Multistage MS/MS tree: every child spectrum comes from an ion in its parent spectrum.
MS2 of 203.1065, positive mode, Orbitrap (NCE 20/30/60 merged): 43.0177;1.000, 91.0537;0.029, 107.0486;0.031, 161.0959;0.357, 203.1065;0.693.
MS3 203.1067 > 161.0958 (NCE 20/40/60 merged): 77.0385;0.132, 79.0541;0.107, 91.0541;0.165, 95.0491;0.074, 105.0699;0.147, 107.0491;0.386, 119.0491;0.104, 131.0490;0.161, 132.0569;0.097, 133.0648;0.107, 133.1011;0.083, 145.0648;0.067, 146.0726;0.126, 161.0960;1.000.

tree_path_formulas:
C13H15O2+ -(C2H2O)-> C11H13O+
- Give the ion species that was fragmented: [M+H]+
- Write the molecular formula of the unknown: C13H14O2
- What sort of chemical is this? Organoheterocyclic compounds / Benzopyrans
- Predicted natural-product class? Terpenoids / Meroterpenoids
- Annotated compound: Demethoxyencecalin
- What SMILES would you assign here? CC(=O)c1ccc2c(c1)C=CC(C)(C)O2
- Organisms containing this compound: Tithonia diversifolia, Calea triantha, Calea hispida, Helianthus hirsutus, among others
